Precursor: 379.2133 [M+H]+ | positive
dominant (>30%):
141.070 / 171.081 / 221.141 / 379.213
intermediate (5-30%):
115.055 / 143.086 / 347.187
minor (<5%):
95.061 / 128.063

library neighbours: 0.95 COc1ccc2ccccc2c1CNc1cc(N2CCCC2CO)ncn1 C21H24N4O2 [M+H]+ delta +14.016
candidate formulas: C22H26N4O2 (+1.2 ppm), C10H29F2N8O3P (-2.1 ppm), C18H32ClFN2O3 (-6.7 ppm), C22H31FO2S (+8.3 ppm); 52 CHNOPSFCl formulas within 10 ppm
formula: C22H26N4O2
groups: alcohol, methoxy, benzene ring, piperidine, pyrimidine
smiles: COc1ccc2ccccc2c1CNc1cc(N2CCCC(CO)C2)ncn1
instrument: Bruker timsTOF Pro 2
collision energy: stepped 20/40/60 eV
ccs: 195.2
